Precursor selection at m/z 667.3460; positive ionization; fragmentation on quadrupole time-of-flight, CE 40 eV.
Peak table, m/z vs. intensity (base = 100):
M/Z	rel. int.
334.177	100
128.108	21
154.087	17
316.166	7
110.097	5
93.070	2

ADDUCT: [2M+H]+
FORMULA: C17H23N3O4
PRECURSOR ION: C34H47N6O8+
FRAGMENTS: 334.177 C17H24N3O4+; 316.166 C17H22N3O3+; 154.087 C8H12NO2+; 128.108 C7H14NO+; 110.097 C7H12N+
GROUPS: amide; alcohol; urea; benzene ring; piperidine; pyrrolidine
SMILES: C1CC2CC(O)CC1N2C(=O)NCc1cccc(OCC(N)=O)c1
NAME: N-{[3-(carbamoylmethoxy)phenyl]methyl}-3-hydroxy-8-azabicyclo[3.2.1]octane-8-carboxamide
